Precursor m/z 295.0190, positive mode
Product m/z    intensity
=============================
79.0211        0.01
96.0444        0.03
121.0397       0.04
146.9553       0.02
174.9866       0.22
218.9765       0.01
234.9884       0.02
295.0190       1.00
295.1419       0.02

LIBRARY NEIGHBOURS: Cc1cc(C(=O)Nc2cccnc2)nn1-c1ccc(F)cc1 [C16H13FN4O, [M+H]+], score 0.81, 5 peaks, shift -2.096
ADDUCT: [M+H]+
NEUTRAL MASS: 294.0116
FORMULA: C11H11BrN4O
FRAGMENTS: 174.9866 C5H8BrN2+; 121.0397 C6H5N2O+
SMILES: N(C(=O)c1nn(CC)cc1Br)c1cccnc1
INSTRUMENT: Orbitrap ID-X
COLLISION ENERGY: 20% (normalized)
